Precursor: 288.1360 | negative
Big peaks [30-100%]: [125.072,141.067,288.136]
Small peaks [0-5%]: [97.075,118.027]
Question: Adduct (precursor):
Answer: [M-H-H2O]-
Question: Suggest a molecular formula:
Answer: C15H21N3O4
Question: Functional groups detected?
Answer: amide, tertiary amine, pyridine, morpholine, pyrrolidine
Question: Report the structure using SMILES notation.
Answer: Cc1cc(O)cc(=O)n1CC(=O)N1CC2OCCN(C)C2C1
Question: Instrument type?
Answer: Bruker timsTOF Pro 2
Question: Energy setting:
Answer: 20/40/60 eV combined
